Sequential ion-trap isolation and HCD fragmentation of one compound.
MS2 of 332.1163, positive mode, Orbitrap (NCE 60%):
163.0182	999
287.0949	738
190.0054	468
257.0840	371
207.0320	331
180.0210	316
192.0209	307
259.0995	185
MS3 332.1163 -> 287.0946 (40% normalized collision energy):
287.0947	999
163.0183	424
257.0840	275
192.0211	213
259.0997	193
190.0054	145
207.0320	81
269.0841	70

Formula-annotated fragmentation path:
C17H19ClN3O2+ -(CH3NO)-> C16H16ClN2O+
Selected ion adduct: [M+H]+. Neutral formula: C17H18ClN3O2. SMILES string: NC(=O)C1(NC(=O)c2ccc(Cl)c3ncccc23)CCCCC1.
